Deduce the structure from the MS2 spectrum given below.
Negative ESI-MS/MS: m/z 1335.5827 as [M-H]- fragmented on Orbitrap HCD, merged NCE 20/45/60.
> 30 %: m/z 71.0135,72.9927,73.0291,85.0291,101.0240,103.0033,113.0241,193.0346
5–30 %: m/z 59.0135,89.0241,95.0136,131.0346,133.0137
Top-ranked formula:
C62H96O31
Compound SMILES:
CC(=O)OC1C(C)OC(OC(=O)C23CCC(C)(C)CC2C2=CCC4C5(C)CC(O)C(OC6OC(C(=O)O)C(O)C(O)C6O)C(C)(C(=O)O)C5CCC4(C)C2(C)CC3)C(OC2OC(C)C(O)C(OC3OC(CO)C(O)C(O)C3O)C2O)C1OC1OC(CO)C(O)C(O)C1O
Compound:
Herniariasaponin 3
Isolated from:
Herniaria glabra
